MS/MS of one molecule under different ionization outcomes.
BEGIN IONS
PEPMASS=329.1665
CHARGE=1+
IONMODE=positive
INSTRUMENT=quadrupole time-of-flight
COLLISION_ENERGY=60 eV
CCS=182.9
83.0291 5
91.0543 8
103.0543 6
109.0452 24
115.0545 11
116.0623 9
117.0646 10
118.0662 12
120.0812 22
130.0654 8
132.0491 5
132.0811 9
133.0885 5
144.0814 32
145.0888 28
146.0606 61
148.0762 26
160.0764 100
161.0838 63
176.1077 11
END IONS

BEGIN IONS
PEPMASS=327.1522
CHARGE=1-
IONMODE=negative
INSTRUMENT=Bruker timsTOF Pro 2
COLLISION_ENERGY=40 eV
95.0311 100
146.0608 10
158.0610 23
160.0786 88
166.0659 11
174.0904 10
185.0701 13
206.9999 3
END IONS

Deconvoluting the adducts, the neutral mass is 328.1592 from 329.1665 as [M+H]+; 328.1595 from 327.1522 as [M-H]-.
- Identify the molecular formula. C19H21FN2O2
- Annotate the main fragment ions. from the [M+H]+ precursor, 161.0838 C10H11NO+; 148.0762 C9H10NO+; 146.0606 C9H8NO+; 145.0888 C10H11N+; 109.0452 C7H6F+
- Translate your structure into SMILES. c1(NCC(=O)NCc2ccc(F)cc2)c(OC)ccc2c1CCC2
